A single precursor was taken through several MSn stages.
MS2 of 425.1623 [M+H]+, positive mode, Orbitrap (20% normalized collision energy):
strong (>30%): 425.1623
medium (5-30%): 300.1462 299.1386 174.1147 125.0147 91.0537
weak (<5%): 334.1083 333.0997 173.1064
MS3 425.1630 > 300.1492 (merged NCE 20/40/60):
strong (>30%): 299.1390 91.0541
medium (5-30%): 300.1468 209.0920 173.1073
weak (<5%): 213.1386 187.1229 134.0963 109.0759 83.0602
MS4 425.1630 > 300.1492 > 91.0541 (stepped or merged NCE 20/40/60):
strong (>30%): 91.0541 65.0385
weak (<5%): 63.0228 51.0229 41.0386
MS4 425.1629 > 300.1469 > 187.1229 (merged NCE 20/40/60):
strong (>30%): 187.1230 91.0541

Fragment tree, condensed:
C24H26ClN2O3+ -(C7H6Cl)-> C17H20N2O3+ -(C5H5O3)-> C12H15N2+
- So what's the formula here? C24H25ClN2O3
- Best-matching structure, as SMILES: O=c1cc(CN2CCN(Cc3ccccc3)CC2)occ1OCc1cccc(Cl)c1
